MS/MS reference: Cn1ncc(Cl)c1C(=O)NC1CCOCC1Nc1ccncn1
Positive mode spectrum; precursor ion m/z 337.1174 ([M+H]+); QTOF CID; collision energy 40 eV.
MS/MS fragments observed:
160.089	100
337.113	77
143.001	63
96.057	60
203.095	12
